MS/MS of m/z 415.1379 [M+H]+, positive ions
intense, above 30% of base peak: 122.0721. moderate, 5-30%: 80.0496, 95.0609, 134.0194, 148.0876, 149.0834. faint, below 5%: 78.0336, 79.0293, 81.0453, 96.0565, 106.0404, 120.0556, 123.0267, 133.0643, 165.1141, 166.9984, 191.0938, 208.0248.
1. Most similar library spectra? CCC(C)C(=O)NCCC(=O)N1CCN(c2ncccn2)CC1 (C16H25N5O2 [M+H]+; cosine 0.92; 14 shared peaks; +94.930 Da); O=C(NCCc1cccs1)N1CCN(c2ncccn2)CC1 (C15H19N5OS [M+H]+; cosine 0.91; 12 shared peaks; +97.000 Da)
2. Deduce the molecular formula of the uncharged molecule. C19H22N6OS2
3. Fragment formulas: 149.0834 C7H9N4+; 148.0876 C8H10N3+; 122.0721 C6H8N3+; 95.0609 C5H7N2+; 80.0496 C5H6N+
4. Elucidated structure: Cc1nc(-c2ccc(CCNC(=O)N3CCN(c4ncccn4)CC3)s2)cs1
5. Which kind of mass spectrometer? Bruker timsTOF Pro 2
6. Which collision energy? 60 eV
7. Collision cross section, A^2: 185.5
